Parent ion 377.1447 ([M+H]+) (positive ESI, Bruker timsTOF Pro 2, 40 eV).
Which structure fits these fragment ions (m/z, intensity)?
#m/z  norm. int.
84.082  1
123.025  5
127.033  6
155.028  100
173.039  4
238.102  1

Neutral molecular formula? C18H21FN4O2S
Structure, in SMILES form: CCNc1nc(C(=O)N2CCC(NC(=O)c3ccccc3F)CC2)cs1
